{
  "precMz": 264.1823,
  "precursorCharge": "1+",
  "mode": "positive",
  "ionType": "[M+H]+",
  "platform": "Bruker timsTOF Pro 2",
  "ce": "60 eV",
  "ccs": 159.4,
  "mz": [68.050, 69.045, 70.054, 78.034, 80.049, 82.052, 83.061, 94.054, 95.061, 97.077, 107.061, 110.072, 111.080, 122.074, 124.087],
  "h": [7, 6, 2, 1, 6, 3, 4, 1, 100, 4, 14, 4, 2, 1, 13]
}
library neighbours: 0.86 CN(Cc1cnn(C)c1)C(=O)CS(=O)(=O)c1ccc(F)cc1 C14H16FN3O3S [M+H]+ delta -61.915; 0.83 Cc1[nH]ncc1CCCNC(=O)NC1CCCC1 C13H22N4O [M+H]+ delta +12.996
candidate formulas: C13H21N5O (+1.6 ppm), C13H29NS2 (+3.3 ppm), C12H25NO5 (+6.7 ppm); 6 CHNOPSFCl formulas within 10 ppm
formula: C13H21N5O
precursor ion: C13H22N5O+
smiles: COCCn1nc(C)c(NCc2ccnn2C)c1C
